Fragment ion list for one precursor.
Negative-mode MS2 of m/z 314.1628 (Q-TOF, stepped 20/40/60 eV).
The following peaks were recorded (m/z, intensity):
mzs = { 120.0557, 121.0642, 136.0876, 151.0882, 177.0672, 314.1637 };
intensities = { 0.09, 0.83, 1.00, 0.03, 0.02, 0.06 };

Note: [M-H]- assumed; M = 314.1628 + 1.0073 = 315.1701 Da.
The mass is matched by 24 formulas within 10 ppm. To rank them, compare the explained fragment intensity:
C16H21N5O2 +1.7 ppm, 100%
C13H22FN5O3 -1.9 ppm, 100%
C14H26N3O3P -3.5 ppm, 100%
C11H22ClN9 +4.5 ppm, 100%
C13H25N5O2S -8.9 ppm, 100%
C16H21N5O2 or C11H22ClN9? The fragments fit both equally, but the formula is C16H21N5O2 (+1.7 ppm, RDBE 9).
Top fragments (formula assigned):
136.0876 C7H10N3-, loss of C9H10N2O2
121.0642 C8H9O-, loss of C8H11N5O
120.0557 C6H6N3-, loss of C10H14N2O2
Best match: CCOc1ncccc1CNC(=O)Nc1ccc(N(C)C)nc1 [C16H21N5O2]
